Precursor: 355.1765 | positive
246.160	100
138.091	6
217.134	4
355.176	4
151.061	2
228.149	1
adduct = [M+H]+
formula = C19H22N4O3
fragments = 246.160 C14H20N3O+, 217.134 C13H17N2O+, 138.091 C8H12NO+
groups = amide, secondary amine, benzene ring, piperidine
smiles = Cc1oncc1C(=O)Nc1ccc(NC(=O)C2CC23CCNCC3)cc1
instrument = Orbitrap ID-X
collision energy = NCE 20%
